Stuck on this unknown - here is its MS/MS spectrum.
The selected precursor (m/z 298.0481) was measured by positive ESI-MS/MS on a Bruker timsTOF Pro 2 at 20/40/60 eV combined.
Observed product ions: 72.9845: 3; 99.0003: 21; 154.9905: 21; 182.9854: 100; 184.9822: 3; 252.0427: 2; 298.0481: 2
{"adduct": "[M+H]+", "neutral_mass": "297.0404", "fragments": "182.9854 C8H4ClO3+, 154.9905 C7H4ClO2+, 99.0003 C5H4Cl+", "formula": "C13H12ClNO5", "rdbe": "8", "smiles": "O=C(O)C1CCCN1C(=O)c1cc(Cl)c2c(c1)OCO2", "name": "(2R)-1-(7-chloro-1,3-dioxaindane-5-carbonyl)pyrrolidine-2-carboxylic acid"}
